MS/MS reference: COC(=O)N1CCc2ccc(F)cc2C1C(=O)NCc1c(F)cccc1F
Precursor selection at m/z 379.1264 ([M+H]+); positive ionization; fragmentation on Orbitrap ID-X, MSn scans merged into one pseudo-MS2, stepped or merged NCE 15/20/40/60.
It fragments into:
- +++ over 30%: 208.077 [C11H11FNO2+]
- ++ 5 to 30%: 42.034 [C2H4N+]	133.045 [C9H6F+]	135.060 [C9H8F+]	148.056 [C9H7FN+]	149.063 [C9H8FN+]	164.087 [C10H11FN+]	236.072 [C12H11FNO3+]
- + up to 5%: 107.029 [C7H4F+]	108.037 [C7H5F+]	115.054 [C9H7+]	127.035 [C7H5F2+]	134.040 [C8H5FN+]	162.071 [C10H9FN+]	379.126 [C19H18F3N2O3+]
